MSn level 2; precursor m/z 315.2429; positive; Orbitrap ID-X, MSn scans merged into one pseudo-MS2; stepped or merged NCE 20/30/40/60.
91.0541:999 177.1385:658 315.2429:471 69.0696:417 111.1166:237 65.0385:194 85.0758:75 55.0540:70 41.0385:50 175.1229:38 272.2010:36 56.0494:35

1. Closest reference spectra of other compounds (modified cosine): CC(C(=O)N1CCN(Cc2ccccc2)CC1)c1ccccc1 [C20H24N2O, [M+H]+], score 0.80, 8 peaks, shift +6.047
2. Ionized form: [M+H]+
3. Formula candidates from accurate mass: C20H30N2O (-0.6 ppm), C10H28F2N8O (+0.7 ppm), C13H27FN8 (+4.3 ppm); 5 CHNOPSFCl formulas within 5 ppm
4. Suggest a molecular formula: C20H30N2O
5. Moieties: amide, tertiary amine, benzene ring, piperazine
6. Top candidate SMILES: CCC1CCC(C(=O)N2CCN(Cc3ccccc3)CC2)CC1
